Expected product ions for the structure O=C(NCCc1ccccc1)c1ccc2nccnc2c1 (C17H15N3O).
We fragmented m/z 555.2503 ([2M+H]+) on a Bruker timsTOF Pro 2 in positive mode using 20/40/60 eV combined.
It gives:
278.129 999 C17H16N3O+
157.040 384 C9H5N2O+
105.070 86 C8H9+
